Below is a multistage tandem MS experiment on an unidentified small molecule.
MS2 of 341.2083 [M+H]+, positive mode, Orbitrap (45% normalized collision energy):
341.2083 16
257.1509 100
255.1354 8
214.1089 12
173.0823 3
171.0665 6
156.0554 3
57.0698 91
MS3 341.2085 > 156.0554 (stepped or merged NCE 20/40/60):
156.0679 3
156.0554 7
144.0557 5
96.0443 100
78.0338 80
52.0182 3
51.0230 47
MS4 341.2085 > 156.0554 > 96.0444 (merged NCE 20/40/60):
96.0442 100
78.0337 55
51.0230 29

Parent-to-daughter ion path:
C18H25N6O+ -(C9H19N3O)-> C9H6N3+
- Empirical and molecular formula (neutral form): C18H24N6O
- Top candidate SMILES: CC(C)(C)C(=O)N1CCN(c2ccc(Nc3ccccn3)nn2)CC1
